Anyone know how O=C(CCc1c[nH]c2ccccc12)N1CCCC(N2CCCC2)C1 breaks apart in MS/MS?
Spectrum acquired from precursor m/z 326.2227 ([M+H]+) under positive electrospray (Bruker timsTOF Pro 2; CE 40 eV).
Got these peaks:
Big peaks (30-100%): 84.081,130.065
Mid-size peaks (5-30%): 126.092
Small peaks (0-5%): 172.076,255.150
